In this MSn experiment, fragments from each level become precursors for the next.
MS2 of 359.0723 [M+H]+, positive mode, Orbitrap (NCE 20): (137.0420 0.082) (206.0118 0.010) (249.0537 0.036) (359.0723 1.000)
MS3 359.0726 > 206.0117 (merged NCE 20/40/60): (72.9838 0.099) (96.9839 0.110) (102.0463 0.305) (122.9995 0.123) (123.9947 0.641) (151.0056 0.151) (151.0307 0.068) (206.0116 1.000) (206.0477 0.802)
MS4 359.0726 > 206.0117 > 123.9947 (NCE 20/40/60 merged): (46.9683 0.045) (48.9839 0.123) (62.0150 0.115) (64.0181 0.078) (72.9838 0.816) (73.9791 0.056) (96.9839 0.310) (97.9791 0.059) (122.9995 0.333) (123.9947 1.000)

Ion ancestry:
C17H16ClN4OS+ -(C8H11NS)-> C9H5ClN3O+ -(C3H2N2O)-> C6H3ClN+
Which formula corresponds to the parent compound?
C17H15ClN4OS
Structure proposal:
O=C(NCCSc1ccccc1)c1cc(-n2cnnc2)ccc1Cl
